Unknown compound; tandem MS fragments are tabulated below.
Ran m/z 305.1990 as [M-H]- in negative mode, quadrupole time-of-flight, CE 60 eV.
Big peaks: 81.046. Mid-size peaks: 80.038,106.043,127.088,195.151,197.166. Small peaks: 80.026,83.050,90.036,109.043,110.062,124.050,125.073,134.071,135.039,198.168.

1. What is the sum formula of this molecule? C16H26N4O2
2. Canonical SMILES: Cc1nc(C(=O)N2CCC(C(=O)NC(C)C(C)C)CC2)c[nH]1
